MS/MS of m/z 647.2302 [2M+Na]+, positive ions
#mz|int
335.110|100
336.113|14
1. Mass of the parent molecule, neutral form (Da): 312.1198
2. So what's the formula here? C14H15F3N4O
3. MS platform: Bruker timsTOF Pro 2
4. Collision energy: stepped 20/40/60 eV
5. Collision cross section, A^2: 228.2
